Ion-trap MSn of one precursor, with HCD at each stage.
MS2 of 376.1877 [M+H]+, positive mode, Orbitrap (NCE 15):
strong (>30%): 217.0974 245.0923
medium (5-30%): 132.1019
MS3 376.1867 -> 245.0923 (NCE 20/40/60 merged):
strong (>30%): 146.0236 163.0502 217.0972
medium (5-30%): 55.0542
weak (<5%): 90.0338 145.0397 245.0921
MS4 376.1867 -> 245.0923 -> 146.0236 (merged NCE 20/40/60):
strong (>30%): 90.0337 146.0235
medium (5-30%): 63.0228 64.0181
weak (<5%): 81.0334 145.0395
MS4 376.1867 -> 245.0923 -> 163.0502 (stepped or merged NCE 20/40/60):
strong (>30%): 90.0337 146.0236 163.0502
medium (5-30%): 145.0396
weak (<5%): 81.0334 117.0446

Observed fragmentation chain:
C19H26N3O5+ -(C6H13NO2)-> C13H13N2O3+ -(C5H9NO)-> C8H4NO2+
C19H26N3O5+ -(C6H13NO2)-> C13H13N2O3+ -(C5H6O)-> C8H7N2O2+
Q: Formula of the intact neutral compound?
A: C19H25N3O5
Q: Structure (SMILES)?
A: CC(C)CC(NC(=O)C(C(C)C)n1c(=O)[nH]c2ccccc2c1=O)C(=O)O
Q: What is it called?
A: EiM07-17670
